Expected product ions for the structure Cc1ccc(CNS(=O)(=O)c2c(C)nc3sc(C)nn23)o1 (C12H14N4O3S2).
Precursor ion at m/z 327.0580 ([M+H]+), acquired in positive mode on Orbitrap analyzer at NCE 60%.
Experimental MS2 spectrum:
**medium** 153.0355
**large** 69.0446, 233.0161, 128.0276, 95.0490, 111.0010, 42.0338, 83.9901
